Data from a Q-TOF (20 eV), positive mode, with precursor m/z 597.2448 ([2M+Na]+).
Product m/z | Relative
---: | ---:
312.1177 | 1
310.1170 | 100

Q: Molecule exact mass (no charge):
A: 287.1270
Q: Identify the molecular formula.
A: C15H17N3O3
Q: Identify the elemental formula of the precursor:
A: C30H34N6NaO6+
